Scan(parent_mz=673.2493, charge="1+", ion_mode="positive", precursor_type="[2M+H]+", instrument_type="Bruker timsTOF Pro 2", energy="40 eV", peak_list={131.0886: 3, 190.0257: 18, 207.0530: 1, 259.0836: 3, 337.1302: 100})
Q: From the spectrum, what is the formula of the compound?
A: C18H16N4O3
Q: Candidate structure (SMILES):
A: O=C(c1cnc2[nH]c(=O)[nH]c(=O)c2c1)N1CCCC1c1ccccc1
